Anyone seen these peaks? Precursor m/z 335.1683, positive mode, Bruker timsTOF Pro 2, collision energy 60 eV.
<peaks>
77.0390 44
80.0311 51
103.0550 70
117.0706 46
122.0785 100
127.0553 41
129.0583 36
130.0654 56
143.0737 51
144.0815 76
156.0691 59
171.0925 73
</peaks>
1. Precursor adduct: [M+H]+
2. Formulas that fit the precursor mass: C17H20F2N4O (+1.5 ppm), C16H25ClF2N2O (-4.0 ppm), C10H17F3N10 (+6.1 ppm), C16H28Cl2N2O (+9.4 ppm); 39 CHNOPSFCl formulas within 10 ppm
3. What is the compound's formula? C17H20F2N4O
4. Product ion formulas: 171.0925 C8H12FN2O+, 156.0691 C7H9FN2O+, 122.0785 C5H10F2N+
5. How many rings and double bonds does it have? 9
6. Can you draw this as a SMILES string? CC(NC(=O)N1CCCC1C(F)F)c1cccc(-n2cccn2)c1
